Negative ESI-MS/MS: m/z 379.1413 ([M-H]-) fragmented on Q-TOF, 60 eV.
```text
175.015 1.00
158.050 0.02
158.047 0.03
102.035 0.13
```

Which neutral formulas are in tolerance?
C20H20N4O4 (+0.3 ppm), C19H23F2N2O2P (+5.4 ppm), C16H26ClFN2O5 (-7.5 ppm), C17H24N4O4S (-8.5 ppm); 106 CHNOPSFCl formulas within 10 ppm
Formula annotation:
C20H20N4O4
What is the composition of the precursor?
C20H19N4O4-
Any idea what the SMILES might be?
COc1ccc(NC(C)=O)cc1NC(=O)Cc1nn(C)c(=O)c2ccccc12
Identity:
N-(5-acetamido-2-methoxyphenyl)-2-(3-methyl-4-oxo-3,4-dihydrophthalazin-1-yl)acetamide
